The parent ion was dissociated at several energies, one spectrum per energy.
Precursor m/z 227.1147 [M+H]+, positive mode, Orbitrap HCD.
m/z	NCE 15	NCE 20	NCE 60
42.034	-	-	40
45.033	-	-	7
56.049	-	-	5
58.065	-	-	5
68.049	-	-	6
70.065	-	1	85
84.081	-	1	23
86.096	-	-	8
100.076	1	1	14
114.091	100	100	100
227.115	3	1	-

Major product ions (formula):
114.091 C6H12NO+; 100.076 C5H10NO+; 84.081 C5H10N+; 70.065 C4H8N+; 42.034 C2H4N+
Composition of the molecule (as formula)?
C9H14N4O3
Which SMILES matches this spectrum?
O=[N+]([O-])c1cncn1CCN1CCOCC1
Which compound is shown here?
Nimorazole
